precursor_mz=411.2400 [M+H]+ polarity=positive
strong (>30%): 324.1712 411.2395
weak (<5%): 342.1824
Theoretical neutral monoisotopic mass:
410.2318
What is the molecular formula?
C23H30N4O3
Parent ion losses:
C4H9NO (morpholine) to 324.1712
What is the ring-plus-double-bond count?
11
Molecular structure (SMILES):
CCc1ccc(CC(=O)NCC2CCn3ncc(C(=O)N4CCOCC4)c3C2)cc1
MS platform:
Bruker timsTOF Pro 2
CE:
20 eV
CCS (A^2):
201.1
